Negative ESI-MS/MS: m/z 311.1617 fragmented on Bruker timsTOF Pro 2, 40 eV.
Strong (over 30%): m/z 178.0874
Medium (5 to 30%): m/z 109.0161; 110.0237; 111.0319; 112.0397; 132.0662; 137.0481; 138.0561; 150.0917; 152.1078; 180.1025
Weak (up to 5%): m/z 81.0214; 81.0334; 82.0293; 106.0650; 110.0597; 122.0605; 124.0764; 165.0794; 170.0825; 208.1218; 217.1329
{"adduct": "[M-H]-", "formula": "C15H24N2O5", "rdbe": "5", "groups": "carboxylic acid, amide, lactam, methoxy", "smiles": "COCCN(CC(=O)O)C(=O)C1CC(=O)N(C2CCCC2)C1"}
